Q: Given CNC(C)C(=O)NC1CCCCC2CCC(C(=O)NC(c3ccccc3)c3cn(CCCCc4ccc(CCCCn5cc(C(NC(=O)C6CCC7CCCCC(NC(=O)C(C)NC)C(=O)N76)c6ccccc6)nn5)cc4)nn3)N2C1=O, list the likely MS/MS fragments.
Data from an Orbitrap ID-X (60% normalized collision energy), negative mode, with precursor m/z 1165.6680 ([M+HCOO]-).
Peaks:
101.0713 74
206.1284 100
291.1819 90
